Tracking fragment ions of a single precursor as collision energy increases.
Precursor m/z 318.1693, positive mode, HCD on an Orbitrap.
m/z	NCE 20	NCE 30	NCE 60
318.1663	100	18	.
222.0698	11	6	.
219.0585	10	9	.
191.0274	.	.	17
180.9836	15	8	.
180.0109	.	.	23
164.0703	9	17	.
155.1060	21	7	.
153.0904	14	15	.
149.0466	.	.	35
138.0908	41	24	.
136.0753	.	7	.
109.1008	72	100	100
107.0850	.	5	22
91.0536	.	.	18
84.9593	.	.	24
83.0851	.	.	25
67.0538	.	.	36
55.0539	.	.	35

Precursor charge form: [M+H]+
Identify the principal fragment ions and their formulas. 164.0703 C9H10NO2+, 155.1060 C9H15O2+, 153.0904 C9H13O2+, 149.0466 C8H7NO2+, 138.0908 C8H12NO+, 109.1008 C8H13+, 107.0850 C8H11+, 91.0536 C7H7+
Give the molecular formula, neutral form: C18H23NO4
Structure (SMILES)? COc1ccc(C)cc1NC(=O)C12CCC(C)(C(=O)O1)C2(C)C
